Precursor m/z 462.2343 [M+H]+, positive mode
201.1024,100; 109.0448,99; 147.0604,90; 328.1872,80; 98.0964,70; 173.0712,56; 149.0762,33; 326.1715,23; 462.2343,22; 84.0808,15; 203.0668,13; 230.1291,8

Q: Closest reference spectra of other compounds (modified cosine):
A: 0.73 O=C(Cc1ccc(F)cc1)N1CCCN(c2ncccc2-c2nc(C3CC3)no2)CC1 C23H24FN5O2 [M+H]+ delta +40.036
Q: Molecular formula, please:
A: C28H29F2N3O
Q: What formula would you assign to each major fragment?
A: 328.1872 C21H24F2N+; 326.1715 C21H22F2N+; 201.1024 C12H13N2O+; 173.0712 C10H9N2O+; 149.0762 C10H10F+; 147.0604 C10H8F+; 109.0448 C7H6F+; 98.0964 C6H12N+
Q: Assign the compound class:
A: Benzenoids > Benzene and substituted derivatives > Diphenylmethanes
Q: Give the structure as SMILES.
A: Fc1ccc(C(CCCN2CCC(n3c(=O)[nH]c4ccccc43)CC2)c2ccc(F)cc2)cc1
Q: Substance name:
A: pimozide
Q: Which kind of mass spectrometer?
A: Orbitrap ID-X
Q: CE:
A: NCE 45%
